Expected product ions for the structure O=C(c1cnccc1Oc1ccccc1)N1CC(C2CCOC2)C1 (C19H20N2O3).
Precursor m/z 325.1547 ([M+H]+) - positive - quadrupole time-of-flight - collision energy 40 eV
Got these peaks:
strong (>30%): 198.0550 227.0817 200.0706
medium (5-30%): 122.0241 325.1552 121.0396 170.0602 172.0760 182.0603 131.0494 171.0445 158.0611 183.0921 157.0649 151.0504 199.0869
Ion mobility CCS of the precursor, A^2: 181.8
